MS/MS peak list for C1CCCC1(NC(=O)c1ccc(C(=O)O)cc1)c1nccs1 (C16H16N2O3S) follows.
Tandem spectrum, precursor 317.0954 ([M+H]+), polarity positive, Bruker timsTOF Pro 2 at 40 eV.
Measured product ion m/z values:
dominant [above 30% of base peak]: 152.0534
intermediate [5-30%]: 86.0064, 124.0219, 149.0253
minor [below 5%]: 98.0063, 150.0377
Ion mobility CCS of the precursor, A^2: 174.0
